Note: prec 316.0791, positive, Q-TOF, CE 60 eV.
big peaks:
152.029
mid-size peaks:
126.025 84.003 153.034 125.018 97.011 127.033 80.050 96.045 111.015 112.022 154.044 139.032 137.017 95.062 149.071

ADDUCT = [M+H]+
FORMULA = C12H17N3O3S2
SMILES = CS(=O)(=O)Nc1nc2c(s1)CN(C(=O)CC1CC1)CC2
